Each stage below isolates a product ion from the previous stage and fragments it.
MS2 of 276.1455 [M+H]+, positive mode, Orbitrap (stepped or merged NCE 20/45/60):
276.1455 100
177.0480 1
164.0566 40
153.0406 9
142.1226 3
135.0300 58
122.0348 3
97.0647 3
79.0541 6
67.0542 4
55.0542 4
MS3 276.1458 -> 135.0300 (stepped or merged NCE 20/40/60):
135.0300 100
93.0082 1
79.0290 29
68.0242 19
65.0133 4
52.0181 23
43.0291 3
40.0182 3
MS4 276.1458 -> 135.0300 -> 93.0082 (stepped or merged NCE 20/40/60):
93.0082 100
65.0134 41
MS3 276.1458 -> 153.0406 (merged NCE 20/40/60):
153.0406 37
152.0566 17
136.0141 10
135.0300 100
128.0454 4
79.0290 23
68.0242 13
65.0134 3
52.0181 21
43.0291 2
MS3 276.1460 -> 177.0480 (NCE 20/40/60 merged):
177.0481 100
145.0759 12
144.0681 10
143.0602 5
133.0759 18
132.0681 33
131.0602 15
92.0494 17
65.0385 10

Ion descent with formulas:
C13H18N5O2+ -(C8H15NO)-> C5H3N4O+ -(CH2N2)-> C4HN2O+
formula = C13H17N5O2
smiles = O=c1[nH]c(N2CCC3(CCCOC3)C2)nc2[nH]ncc12
